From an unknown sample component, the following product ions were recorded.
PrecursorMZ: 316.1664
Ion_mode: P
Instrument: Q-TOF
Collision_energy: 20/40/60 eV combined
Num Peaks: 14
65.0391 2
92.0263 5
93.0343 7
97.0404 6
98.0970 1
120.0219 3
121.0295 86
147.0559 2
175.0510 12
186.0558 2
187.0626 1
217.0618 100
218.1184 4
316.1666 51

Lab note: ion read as [M+H]+, so M = 316.1664 - 1.0073 = 315.1591 Da.
Mass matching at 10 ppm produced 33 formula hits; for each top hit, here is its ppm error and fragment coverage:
C10H21N9OS +0.5 ppm, 100%
C15H26NO4P -2.6 ppm, 97%
C17H21N3O3 +2.6 ppm, 100%
C12H22ClN7O +5.4 ppm, 99%
C11H22N7O2P +5.9 ppm, 94%
Tie-break: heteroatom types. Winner C17H21N3O3 (+2.6 ppm, RDBE 9); runner-up C10H21N9OS needs more element kinds.
What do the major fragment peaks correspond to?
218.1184 C13H16NO2+, loss of C4H6N2O
217.0618 C11H9N2O3+, loss of C6H13N
175.0510 C9H7N2O2+, loss of C8H15NO
121.0295 C7H5O2+, loss of C10H17N3O
97.0404 C4H5N2O+, loss of C13H17NO2
93.0343 C6H5O+, loss of C11H17N3O2
Substructures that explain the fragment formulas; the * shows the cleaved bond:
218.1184 *Oc1ccccc1C(=O)N1CCC(C)CC1
217.0618 *C(=O)c1ccccc1OCc1noc(C)n1
175.0510 *c1nc(COc2ccccc2*)no1
121.0295 *Oc1ccccc1C(*)=O
The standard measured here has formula C17H21N3O3 and structure Cc1nc(COc2ccccc2C(=O)N2CCC(C)CC2)no1.
